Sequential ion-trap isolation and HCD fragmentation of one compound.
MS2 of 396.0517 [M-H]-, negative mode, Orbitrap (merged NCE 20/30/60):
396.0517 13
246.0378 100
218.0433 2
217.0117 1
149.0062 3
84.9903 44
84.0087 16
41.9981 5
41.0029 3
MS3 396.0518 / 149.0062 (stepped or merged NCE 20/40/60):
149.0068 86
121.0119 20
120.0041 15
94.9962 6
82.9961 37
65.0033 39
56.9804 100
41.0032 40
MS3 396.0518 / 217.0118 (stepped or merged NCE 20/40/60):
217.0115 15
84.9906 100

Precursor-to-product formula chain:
C18H13F3NO4S-, minus C10H8F3NO3 gives C8H5OS-
Question: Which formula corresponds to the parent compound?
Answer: C18H14F3NO4S
Question: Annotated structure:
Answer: O=C(NCC(O)c1ccc(-c2cccs2)o1)c1ccc(OC(F)(F)F)cc1
